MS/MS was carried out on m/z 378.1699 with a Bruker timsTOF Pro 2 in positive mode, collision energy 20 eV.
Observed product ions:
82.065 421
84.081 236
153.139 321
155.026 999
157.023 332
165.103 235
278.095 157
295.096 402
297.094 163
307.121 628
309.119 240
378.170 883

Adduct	[M+H]+
Neutral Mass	377.1619
Precursor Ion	C18H25ClN5O2+
Fragments	295.096 C13H16ClN4O2+; 155.026 C8H8ClO+; 84.081 C5H10N+; 82.065 C5H8N+
Diagnostic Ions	84.081 = tetrahydropyridinium (piperidine type)
Formula	C18H24ClN5O2
Rdbe	9
Smiles	COc1ccc(Cl)cc1CN(C)C(=O)c1nnn(C2CCNCC2)c1C
